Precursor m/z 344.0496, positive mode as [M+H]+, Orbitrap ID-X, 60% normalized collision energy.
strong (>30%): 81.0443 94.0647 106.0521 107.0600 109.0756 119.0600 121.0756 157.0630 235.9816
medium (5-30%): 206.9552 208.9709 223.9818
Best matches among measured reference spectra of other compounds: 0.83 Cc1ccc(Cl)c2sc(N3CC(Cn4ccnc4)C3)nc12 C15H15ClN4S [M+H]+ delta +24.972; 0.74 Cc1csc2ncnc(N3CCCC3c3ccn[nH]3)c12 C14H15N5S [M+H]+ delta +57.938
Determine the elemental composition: C15H14BrN5
Which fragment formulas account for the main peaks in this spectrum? 235.9816 C9H7BrN3+, 121.0756 C7H9N2+, 81.0443 C4H5N2+
Predicted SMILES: C1C(Cn2ccnc2)CN1c1ncnc2ccc(Br)cc12
